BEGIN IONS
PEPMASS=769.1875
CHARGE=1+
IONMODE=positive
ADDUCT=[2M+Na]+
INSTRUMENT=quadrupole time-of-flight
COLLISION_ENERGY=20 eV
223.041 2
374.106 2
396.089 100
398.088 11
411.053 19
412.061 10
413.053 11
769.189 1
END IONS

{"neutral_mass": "373.0984", "formula": "C19H19NO5S", "fragments": "396.089 C19H19NNaO5S+", "smiles": "CC(OC(=O)c1cc2c(s1)CCC2)C(=O)Nc1ccc2c(c1)OCCO2"}
